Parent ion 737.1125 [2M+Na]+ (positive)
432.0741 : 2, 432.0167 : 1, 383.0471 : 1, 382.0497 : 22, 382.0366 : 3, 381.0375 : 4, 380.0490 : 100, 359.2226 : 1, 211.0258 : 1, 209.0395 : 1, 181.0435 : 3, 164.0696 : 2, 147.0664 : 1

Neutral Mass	357.0606
Formula	C17H15N3O2S2
Groups	amide; benzene ring; thiophene; thiazole
Smiles	CC(=O)Nc1ccc(-c2csc(NC(=O)c3ccc(C)s3)n2)cc1
Name	N-[4-(4-acetamidophenyl)-1,3-thiazol-2-yl]-5-methylthiophene-2-carboxamide
Instrument	Bruker timsTOF Pro 2
Collision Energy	60 eV
Ccs	253.1
